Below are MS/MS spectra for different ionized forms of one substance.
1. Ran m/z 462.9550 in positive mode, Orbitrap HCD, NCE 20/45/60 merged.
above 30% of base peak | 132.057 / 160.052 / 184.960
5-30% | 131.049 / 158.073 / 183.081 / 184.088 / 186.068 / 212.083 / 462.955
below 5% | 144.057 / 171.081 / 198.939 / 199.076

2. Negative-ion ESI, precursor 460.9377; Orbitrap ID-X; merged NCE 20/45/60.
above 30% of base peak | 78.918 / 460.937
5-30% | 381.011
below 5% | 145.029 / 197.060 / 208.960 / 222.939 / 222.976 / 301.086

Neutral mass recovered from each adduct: 461.9477 from 462.9550 as [M+H]+, 461.9450 from 460.9377 as [M-H]-.
Formula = C20H16Br2O3
Fragments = from the [M-H]- precursor, 381.011 C20H14BrO3-; 145.029 C9H5O2-; 78.918 Br-
Name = Histone Acetyltransferase Inhibitor II
Smiles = O=C1C(=Cc2ccc(O)c(Br)c2)CCCC1=Cc1ccc(O)c(Br)c1
